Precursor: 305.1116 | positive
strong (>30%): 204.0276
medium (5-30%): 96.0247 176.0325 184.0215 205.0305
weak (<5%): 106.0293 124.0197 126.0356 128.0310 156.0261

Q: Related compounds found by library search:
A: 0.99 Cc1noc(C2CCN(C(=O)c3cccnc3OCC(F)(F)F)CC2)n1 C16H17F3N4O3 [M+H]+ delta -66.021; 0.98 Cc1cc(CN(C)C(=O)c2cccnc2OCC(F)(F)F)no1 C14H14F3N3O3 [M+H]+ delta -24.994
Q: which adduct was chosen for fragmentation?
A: [M+H]+
Q: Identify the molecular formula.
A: C13H15F3N2O3
Q: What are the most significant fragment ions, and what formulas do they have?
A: 204.0276 C8H5F3NO2+; 176.0325 C7H5F3NO+
Q: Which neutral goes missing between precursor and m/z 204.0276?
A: C5H11NO
Q: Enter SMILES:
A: C1CC(CNC(=O)c2cccnc2OCC(F)(F)F)CO1
Q: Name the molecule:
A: N-[(oxolan-3-yl)methyl]-2-(2,2,2-trifluoroethoxy)pyridine-3-carboxamide
Q: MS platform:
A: Bruker timsTOF Pro 2
Q: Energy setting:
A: 40 eV
Q: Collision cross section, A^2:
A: 159.9
